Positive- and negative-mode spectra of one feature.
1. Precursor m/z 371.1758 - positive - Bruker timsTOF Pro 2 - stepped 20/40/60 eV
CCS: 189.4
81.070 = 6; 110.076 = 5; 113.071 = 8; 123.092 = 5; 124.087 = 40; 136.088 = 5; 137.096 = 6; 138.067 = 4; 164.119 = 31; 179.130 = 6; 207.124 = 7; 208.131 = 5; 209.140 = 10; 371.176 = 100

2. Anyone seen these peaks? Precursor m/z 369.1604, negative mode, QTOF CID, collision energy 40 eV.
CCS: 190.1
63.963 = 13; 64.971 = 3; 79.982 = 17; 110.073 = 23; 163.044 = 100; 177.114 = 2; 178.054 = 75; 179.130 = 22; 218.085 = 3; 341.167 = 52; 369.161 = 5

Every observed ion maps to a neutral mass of 370.1685 from 371.1758 as [M+H]+; 370.1677 from 369.1604 as [M-H]-.
Deduce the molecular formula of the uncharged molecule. C16H26N4O4S. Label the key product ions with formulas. from the [M-H]- precursor, 341.167 C15H25N4O3S-, 179.130 C9H15N4-, 178.054 C6H12NO3S-, 163.044 C6H11O3S-, 110.073 C5H8N3-. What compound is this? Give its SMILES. Cc1cc(N2CCCC(NS(=O)(=O)CC3CCCCO3)C2=O)n(C)n1.
